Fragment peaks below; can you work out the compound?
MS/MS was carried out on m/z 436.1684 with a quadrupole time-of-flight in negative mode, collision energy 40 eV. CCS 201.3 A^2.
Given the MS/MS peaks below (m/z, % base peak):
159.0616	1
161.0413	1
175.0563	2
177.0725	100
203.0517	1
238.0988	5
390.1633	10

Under [M+HCOO]-, neutral M equals 436.1684 - 44.9982 = 391.1702 Da.
Of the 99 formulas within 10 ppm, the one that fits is C23H22FN3O2 (+1.5 ppm, RDBE 14).
Assign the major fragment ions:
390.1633 C23H21FN3O2-, loss of formic acid from the adduct (CH2O2)
238.0988 C14H12N3O-, loss of C10H11FO3
177.0725 C11H10FO-, loss of C13H13N3O3
Structural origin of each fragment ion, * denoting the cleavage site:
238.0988 *CC(*)C(=O)NCc1cccc(Cn2ccnc2)c1
177.0725 *C1CC12CCOc1ccc(F)cc12
Answer: C23H22FN3O2, O=C(NCc1cccc(Cn2ccnc2)c1)C1CC12CCOc1ccc(F)cc12
